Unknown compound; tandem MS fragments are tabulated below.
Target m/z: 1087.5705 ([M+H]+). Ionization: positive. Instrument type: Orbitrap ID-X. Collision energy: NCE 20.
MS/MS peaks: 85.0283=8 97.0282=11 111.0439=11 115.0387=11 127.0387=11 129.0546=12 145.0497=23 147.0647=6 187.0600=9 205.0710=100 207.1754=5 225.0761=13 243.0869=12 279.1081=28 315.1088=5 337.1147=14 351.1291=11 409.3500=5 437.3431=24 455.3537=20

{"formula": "C54H86O22", "class": "Terpene glycosides", "groups": "carboxylic acid; ester; alcohol; glycoside", "smiles": "CC(=O)OC1C(O)COC(OC2C(C)OC(OC3C(OC4C(OC5CCC6(C)C(CCC7(C)C6CC=C6C8CC(C)(C)CCC8(C(=O)O)CCC67C)C5(C)CO)OC(CO)C(O)C4O)OCC(O)C3O)C(O)C2O)C1O"}
